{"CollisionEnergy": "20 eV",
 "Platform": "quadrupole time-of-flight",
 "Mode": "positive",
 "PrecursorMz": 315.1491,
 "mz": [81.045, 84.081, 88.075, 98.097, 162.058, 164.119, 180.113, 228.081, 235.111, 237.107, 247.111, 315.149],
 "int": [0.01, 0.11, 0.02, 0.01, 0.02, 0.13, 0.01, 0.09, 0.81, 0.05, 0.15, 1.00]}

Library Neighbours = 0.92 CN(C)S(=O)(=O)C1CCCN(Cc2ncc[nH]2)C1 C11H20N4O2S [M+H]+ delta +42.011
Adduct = [M+H]+
Candidate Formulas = C21H18N2O (-0.3 ppm), C14H28Cl2O3 (+0.9 ppm), C13H28ClO4P (+1.4 ppm), C13H22N4O3S (+1.8 ppm), C11H24F2N4S2 (+2.5 ppm); 41 CHNOPSFCl formulas within 10 ppm
Formula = C13H22N4O3S
Precursor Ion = C13H23N4O3S+
Fragments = 247.111 C10H19N2O3S+; 235.111 C9H19N2O3S+; 228.081 C9H14N3O2S+; 164.119 C9H14N3+; 84.081 C5H10N+
Neutral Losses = C4H9NO (morpholine) to 228.081
Rdbe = 5
Smiles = O=S(=O)(C1CCCN(Cc2ncc[nH]2)C1)N1CCOCC1
